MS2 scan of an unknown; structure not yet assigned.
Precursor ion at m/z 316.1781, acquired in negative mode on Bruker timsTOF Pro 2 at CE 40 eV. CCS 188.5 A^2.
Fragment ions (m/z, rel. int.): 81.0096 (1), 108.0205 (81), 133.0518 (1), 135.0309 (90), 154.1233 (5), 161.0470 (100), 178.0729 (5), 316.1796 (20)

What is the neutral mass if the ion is [M-H]-? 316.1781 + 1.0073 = 317.1854 Da.
Of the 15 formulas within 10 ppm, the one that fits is C16H23N5O2 (+0.6 ppm, RDBE 8).
The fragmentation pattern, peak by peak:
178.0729 C7H8N5O-, loss of C9H14O
161.0470 C7H5N4O-, loss of C9H17NO
154.1233 C9H16NO-, loss of C7H6N4O
135.0309 C5H3N4O-, loss of C11H19NO
Interpreted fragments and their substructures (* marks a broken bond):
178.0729 *NC(C)c1nnc2c(=O)[nH]ccn12
161.0470 *C(C)c1nnc2c(=O)[nH]ccn12
154.1233 *NC(=O)CC1CCCCC1C
135.0309 *c1nnc2c(=O)[nH]ccn12
These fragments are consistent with 2-(2-methylcyclohexyl)-N-(1-{8-oxo-7H,8H-[1,2,4]triazolo[4,3-a]pyrazin-3-yl}ethyl)acetamide, C16H23N5O2 (CC(NC(=O)CC1CCCCC1C)c1nnc2c(=O)[nH]ccn12).
Isomers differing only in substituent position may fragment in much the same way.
